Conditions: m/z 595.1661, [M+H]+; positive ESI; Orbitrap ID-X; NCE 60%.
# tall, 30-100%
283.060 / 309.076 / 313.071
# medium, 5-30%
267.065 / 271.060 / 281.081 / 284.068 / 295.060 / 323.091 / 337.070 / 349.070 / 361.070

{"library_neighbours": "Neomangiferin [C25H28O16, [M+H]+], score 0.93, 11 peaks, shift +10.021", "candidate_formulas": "C34H28Cl2N4O2 (-0.2 ppm), C27H30O15 (+0.6 ppm), C37H29ClF2OS (-1.3 ppm), C28H31FO11S (+2.9 ppm); 449 CHNOPSFCl formulas within 5 ppm", "formula": "C27H30O15", "fragments": "313.071 C17H13O6+; 309.076 C18H13O5+; 283.060 C16H11O5+", "class": "Phenylpropanoids and polyketides > Flavonoids", "smiles": "O=c1cc(-c2ccc(O)cc2)oc2cc(OC3OC(CO)C(O)C(O)C3O)c(C3OC(CO)C(O)C(O)C3O)c(O)c12", "name": "Saponarin", "reported_from": "Plagiomnium cuspidatum, Hordeum vulgare, Bryonia dioica and 1 more"}
